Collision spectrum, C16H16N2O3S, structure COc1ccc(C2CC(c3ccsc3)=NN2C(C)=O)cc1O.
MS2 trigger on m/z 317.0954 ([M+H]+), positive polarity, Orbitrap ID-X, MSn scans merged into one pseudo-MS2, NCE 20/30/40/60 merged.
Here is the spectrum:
80.0494 [25]  97.0106 [15]  107.0604 [6]  118.0525 [8]  124.0214 [24]  134.0361 [6]  151.0324 [100]  171.0263 [8]  193.0431 [6]  200.0290 [12]  228.0238 [13]  243.0349 [8]  243.0473 [27]  258.0581 [21]  275.0849 [25]  317.0954 [15].
